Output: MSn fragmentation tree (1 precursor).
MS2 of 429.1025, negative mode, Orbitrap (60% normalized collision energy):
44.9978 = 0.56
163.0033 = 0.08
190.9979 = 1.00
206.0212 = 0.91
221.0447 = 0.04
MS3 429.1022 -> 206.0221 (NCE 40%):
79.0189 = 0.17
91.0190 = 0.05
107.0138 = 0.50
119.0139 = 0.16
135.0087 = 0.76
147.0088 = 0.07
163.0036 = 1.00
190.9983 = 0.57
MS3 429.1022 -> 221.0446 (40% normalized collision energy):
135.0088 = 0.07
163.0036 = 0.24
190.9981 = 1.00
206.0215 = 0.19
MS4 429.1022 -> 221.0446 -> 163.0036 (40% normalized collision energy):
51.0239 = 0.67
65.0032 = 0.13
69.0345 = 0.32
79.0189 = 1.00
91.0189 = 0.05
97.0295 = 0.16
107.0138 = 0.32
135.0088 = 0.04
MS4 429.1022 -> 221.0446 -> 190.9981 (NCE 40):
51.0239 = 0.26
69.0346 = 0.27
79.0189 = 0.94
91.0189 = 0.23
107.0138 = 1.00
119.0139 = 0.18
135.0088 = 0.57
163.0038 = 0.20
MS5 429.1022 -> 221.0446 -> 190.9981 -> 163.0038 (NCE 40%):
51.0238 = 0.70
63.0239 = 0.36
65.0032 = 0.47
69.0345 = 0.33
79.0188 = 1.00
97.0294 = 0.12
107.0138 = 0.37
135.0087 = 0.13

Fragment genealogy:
C18H21O12- -(C8H15O7)-> C10H6O5-
C18H21O12- -(C7H12O7)-> C11H9O5- -(C3H6O)-> C8H3O4-
C18H21O12- -(C7H12O7)-> C11H9O5- -(C2H6)-> C9H3O5- -(CO)-> C8H3O4-
Ionized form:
[M+HCOO]-
Which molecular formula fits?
C17H20O10
Biosynthetic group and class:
Shikimates and Phenylpropanoids / Coumarins / Simple coumarins
Enter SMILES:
COc1cc2ccc(=O)oc2c(OC)c1OC1OC(CO)C(O)C(O)C1O
Name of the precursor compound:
Calycanthoside
In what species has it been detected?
Eleutherococcus senticosus, Salsola laricifolia and 1 more
